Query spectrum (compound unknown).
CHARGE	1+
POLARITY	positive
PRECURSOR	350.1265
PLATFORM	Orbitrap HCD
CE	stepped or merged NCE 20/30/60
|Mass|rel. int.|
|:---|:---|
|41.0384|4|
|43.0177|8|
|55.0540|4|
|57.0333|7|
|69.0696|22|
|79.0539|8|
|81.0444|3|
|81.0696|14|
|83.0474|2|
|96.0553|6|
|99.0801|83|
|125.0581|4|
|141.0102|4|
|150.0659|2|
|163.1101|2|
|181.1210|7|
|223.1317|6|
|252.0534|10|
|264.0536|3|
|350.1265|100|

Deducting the [M+H]+ adduct from the precursor gives 350.1265 - 1.0073 = 349.1192 Da.
Of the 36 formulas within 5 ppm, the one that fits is C17H20ClN3O3 (-0.3 ppm, RDBE 9).
Subformula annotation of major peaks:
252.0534 C11H11ClN3O2+, loss of C6H10O
181.1210 C9H15N3O+, loss of C8H6ClO2
99.0801 C6H11O+, loss of C11H10ClN3O2
96.0553 C4H6N3+, loss of C13H15ClO3
81.0696 C6H9+, loss of C11H12ClN3O3
79.0539 C6H7+, loss of C11H14ClN3O3
69.0696 C5H9+, loss of C12H12ClN3O3
57.0333 C3H5O+, loss of C14H16ClN3O2
43.0177 C2H3O+, loss of C15H18ClN3O2
Fragment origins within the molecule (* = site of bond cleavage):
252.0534 *n1cc(NC(=O)COc2ccc(Cl)cc2)cn1
181.1210 *Nc1cnn(CC2CCOCC2)c1
99.0801 *CC1CCOCC1
96.0553 *Cn1cc(N*)cn1
Note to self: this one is O=C(COc1ccc(Cl)cc1)Nc1cnn(CC2CCOCC2)c1, C17H20ClN3O3.
